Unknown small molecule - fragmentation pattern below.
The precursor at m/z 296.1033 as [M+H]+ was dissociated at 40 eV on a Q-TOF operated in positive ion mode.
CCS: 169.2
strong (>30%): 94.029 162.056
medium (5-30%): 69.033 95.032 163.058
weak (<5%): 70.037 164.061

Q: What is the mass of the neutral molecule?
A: 295.0957
Q: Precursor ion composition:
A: C16H14N3O3+
Q: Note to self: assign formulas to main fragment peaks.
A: 162.056 C9H8NO2+; 94.029 C5H4NO+; 69.033 C4H5O+
Q: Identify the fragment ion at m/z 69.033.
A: C4H5O+
Q: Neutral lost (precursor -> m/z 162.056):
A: C7H6N2O
Q: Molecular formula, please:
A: C16H13N3O3
Q: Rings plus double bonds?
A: 12
Q: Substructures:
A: nitrile; pyridine; furan
Q: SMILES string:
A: c1(C)ccn(Cc2nc(-c3ccco3)oc2C)c(=O)c1C#N
